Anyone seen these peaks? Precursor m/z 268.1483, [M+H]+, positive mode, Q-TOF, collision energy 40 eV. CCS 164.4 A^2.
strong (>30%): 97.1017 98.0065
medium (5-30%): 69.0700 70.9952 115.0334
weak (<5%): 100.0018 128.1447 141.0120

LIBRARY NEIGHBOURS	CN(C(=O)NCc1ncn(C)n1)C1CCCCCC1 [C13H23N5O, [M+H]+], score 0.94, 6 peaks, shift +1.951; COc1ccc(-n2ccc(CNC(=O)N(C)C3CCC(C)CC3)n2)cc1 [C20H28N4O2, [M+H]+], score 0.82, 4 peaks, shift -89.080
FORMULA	C13H21N3OS
RDBE	5
GROUPS	urea, thiazole
SMILES	CN(C(=O)NCc1cscn1)C1CCCCCC1
